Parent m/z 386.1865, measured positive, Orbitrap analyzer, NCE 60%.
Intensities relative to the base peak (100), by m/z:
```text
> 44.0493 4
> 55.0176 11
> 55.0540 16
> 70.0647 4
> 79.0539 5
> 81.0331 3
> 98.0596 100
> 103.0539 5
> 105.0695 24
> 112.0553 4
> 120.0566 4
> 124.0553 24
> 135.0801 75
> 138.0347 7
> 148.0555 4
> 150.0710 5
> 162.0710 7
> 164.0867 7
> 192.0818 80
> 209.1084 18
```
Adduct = [M+H]+
Fragments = 209.1084 C11H14FN2O+, 192.0818 C11H11FNO+, 135.0801 C9H11O+, 124.0553 C7H7FN+, 105.0695 C8H9+, 98.0596 C5H8NO+, 55.0540 C4H7+, 55.0176 C3H3O+
Formula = C21H24FN3O3
Groups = lactam, methoxy, urea, benzene ring, aryl fluoride
Smiles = COc1ccc(CCNC(=O)NCC2CC(=O)N(c3ccc(F)cc3)C2)cc1
